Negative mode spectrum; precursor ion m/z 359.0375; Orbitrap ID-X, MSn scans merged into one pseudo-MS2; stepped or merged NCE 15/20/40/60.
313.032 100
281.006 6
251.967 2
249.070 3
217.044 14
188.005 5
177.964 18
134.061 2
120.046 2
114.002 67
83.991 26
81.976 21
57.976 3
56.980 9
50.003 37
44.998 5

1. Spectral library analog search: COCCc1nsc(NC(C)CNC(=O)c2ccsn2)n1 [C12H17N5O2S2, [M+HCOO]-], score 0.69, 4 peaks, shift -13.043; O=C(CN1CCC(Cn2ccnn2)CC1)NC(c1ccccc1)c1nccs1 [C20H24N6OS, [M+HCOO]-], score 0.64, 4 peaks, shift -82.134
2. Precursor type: [M+HCOO]-
3. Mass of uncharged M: 314.0395
4. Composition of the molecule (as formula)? C12H14N2O4S2
5. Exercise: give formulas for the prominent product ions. 313.032 C12H13N2O4S2-; 281.006 C11H9N2O3S2-; 177.964 C4H4NO3S2-; 114.002 C4H4NOS-; 83.991 C3H2NS-; 81.976 C3NS-
6. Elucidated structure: CCN(c1cccc(O)c1)S(=O)(=O)c1csnc1OC
